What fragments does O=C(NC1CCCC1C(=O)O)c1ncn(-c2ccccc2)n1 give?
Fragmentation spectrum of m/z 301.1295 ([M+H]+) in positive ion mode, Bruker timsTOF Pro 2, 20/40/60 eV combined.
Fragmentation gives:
+++ > 30 %: 95.0500 [C6H7O+]	172.0519 [C9H6N3O+]	189.0778 [C9H9N4O+]	283.1201 [C15H15N4O2+] | ++ 5–30 %: 117.0457 | + ≤ 5 %: 77.0392 [C6H5+]	171.0671 [C9H7N4+]	301.1308 [C15H17N4O3+]
Ion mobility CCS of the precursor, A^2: 169.9
